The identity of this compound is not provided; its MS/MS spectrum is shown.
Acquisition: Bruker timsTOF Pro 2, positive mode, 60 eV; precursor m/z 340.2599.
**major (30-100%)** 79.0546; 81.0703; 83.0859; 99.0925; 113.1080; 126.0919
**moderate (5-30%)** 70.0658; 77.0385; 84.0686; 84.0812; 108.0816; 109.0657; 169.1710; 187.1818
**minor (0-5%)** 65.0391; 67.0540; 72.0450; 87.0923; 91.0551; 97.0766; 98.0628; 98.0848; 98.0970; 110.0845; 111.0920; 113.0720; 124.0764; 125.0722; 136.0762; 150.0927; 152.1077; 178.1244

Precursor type [M+H]+; M(neutral) = 340.2599 - 1.0073 = 339.2526 Da.
Of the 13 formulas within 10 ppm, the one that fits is C18H33N3O3 (+1.3 ppm, RDBE 4).
Breaking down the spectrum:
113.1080 C6H13N2+, loss of C12H21NO3
99.0925 C5H11N2+, loss of C13H23NO3
83.0859 C6H11+, loss of C12H23N3O3
81.0703 C6H9+, loss of C12H25N3O3
79.0546 C6H7+, loss of C12H27N3O3
Record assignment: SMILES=CC(C)(C)C(O)CN1CCN(C(=O)C2CCC(C(N)=O)CC2)CC1; formula=C18H33N3O3
